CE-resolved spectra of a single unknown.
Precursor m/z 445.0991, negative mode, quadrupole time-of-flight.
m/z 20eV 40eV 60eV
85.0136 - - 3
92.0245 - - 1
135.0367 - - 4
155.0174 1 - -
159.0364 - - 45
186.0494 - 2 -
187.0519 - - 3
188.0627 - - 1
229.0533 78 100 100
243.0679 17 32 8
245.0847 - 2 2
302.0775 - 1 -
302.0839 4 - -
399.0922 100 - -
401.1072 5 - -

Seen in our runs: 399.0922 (C19H16FN4O3S-) tops the low-energy scan, 229.0533 (C11H6FN4O-) tops the high-energy scan.
Ionized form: [M+HCOO]-. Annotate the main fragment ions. 399.0922 C19H16FN4O3S-; 229.0533 C11H6FN4O-. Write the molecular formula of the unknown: C19H17FN4O3S. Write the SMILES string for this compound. O=c1c2cnn(-c3ccc(F)cc3)c2ncn1CC(O)COCc1cccs1. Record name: 1-(4-fluorophenyl)-5-{2-hydroxy-3-[(thiophen-2-yl)methoxy]propyl}-1H,4H,5H-pyrazolo[3,4-d]pyrimidin-4-one.
